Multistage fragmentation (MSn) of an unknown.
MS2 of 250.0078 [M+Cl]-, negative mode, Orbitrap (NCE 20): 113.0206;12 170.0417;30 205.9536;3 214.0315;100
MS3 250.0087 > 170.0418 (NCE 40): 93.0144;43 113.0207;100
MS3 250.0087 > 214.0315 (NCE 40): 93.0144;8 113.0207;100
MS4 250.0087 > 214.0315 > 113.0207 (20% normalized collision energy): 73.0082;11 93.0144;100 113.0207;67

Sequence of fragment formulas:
C9H7ClF2NO3- -(CHClO2)-> C8H6F2NO-
C9H7ClF2NO3- -(ClH)-> C9H6F2NO3- -(C3H3NO3)-> C6H3F2-
Formula: C9H7F2NO3
Smiles: C(=O)(O)CNC(=O)c1ccc(F)c(F)c1
